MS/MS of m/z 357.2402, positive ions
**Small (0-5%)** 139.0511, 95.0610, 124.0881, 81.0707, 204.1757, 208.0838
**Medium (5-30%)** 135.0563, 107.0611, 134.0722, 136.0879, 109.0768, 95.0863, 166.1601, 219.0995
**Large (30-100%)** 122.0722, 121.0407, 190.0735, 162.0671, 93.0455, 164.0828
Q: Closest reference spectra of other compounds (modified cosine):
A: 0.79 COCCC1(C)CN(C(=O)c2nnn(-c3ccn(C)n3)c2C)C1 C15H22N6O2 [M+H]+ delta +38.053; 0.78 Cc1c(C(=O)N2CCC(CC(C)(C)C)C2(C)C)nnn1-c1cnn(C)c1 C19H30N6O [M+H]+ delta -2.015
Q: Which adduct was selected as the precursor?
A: [M+H]+
Q: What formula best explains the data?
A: C19H28N6O
Q: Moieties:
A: amide, pyrazole
Q: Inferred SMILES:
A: Cc1c(C(=O)N2CC3(CCCCC3)C2C(C)C)nnn1-c1ccn(C)n1
Q: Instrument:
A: Bruker timsTOF Pro 2
Q: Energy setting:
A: 40 eV
Q: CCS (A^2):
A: 191.7
